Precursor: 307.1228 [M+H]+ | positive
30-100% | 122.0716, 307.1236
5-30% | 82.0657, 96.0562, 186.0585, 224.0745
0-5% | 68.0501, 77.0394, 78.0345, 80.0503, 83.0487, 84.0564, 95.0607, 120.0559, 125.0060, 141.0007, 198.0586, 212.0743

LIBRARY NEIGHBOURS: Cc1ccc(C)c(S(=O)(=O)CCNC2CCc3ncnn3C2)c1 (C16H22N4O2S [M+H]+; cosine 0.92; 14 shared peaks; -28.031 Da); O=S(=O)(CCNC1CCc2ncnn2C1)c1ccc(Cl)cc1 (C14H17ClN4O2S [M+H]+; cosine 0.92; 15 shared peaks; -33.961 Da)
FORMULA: C14H18N4O2S
FRAGMENTS: 224.0745 C11H14NO2S+; 122.0716 C6H8N3+; 96.0562 C4H6N3+
SMILES: c1ccccc1S(=O)(=O)CCNC1CCc2ncnn2C1
INSTRUMENT: Bruker timsTOF Pro 2
COLLISION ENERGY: 20/40/60 eV combined
CCS: 166.7
